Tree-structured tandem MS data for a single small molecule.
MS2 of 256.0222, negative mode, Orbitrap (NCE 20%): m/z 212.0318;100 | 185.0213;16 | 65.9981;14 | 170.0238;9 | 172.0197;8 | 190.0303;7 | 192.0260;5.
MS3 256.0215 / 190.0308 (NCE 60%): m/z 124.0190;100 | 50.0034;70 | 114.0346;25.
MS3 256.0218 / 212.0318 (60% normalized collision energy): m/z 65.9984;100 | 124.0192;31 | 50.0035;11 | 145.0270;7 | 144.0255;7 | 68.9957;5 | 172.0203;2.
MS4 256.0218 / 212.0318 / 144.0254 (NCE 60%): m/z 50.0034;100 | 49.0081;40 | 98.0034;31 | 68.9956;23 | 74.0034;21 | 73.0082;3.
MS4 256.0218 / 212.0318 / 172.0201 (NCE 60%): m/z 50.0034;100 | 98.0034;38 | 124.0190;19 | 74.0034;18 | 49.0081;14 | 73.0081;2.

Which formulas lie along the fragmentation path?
C11H5F3NO3-, minus CF2O gives C10H5FNO2-
C11H5F3NO3-, minus CO2 gives C10H5F3NO-, minus F2H2 gives C10H3FNO-
The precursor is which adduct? [M-H]-. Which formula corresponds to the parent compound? C11H6F3NO3. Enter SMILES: O=C(O)c1cnoc1-c1ccccc1C(F)(F)F. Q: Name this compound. 5-[2-(trifluoromethyl)phenyl]-1,2-oxazole-4-carboxylic acid.
